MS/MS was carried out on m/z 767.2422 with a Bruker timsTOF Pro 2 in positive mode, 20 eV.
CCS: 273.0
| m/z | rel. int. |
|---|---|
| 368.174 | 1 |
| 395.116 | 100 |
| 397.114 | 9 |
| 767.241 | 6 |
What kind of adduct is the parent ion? [2M+Na]+
Give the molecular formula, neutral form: C18H20N4O3S
